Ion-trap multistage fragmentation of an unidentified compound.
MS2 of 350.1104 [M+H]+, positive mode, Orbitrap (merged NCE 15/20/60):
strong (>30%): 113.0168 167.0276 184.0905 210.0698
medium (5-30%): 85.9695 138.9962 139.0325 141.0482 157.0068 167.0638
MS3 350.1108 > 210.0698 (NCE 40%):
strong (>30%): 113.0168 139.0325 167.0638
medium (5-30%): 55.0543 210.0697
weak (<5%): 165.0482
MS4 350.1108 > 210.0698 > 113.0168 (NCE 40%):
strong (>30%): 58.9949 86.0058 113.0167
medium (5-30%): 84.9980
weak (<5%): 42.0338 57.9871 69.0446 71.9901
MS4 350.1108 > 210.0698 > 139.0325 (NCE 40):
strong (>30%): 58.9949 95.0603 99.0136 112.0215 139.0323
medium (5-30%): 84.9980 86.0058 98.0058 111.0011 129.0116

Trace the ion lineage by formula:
C15H20N5OS2+ -(C6H8N2S)-> C9H12N3OS+ -(C5H7NO)-> C4H5N2S+
C15H20N5OS2+ -(C6H8N2S)-> C9H12N3OS+ -(C3H5NO)-> C6H7N2S+
Question: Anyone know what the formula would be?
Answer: C15H19N5OS2
Question: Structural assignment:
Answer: O=C(Nc1nc(C2CC2)cs1)NC1CCN(c2nccs2)CC1
